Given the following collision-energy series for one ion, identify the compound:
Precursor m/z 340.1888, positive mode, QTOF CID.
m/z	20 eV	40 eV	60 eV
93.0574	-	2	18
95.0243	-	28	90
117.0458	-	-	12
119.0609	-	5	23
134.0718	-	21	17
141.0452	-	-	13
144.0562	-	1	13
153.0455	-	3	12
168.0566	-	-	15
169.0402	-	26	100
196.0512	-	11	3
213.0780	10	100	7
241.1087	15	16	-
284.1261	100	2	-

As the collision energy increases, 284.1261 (C13H14N7O+) gives way to 169.0402 (C10H5N2O+) as the dominant ion.
Adduct	[M+H]+
Fragments	284.1261 C13H14N7O+; 169.0402 C10H5N2O+; 168.0566 C10H6N3+; 144.0562 C8H6N3+; 134.0718 C7H8N3+; 119.0609 C7H7N2+; 117.0458 C7H5N2+; 95.0243 C4H3N2O+
Formula	C17H21N7O
Smiles	c1(-c2cccc(NC(=O)c3cnn(C(C)(C)C)c3)c2)nnnn1CC
